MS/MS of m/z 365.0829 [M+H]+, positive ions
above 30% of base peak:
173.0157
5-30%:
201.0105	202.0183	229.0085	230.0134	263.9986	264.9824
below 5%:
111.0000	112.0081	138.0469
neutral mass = 364.0745
candidate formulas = C11H18Cl2N8S (+1.1 ppm), C13H20N2O6S2 (-1.8 ppm), C18H18Cl2N2O2 (+3.0 ppm); 151 CHNOPSFCl formulas within 10 ppm
formula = C18H18Cl2N2O2
fragments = 264.9824 C13H7Cl2O2+; 263.9986 C13H8Cl2NO+; 201.0105 C12H6ClO+; 173.0157 C11H6Cl+
smiles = NCC(NC(=O)c1c(Cl)cccc1Oc1ccccc1Cl)C1CC1
instrument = Bruker timsTOF Pro 2
collision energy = 60 eV
